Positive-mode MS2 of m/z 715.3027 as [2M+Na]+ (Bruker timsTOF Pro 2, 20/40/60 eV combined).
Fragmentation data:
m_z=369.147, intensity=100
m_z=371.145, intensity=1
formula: C15H26N2O5S
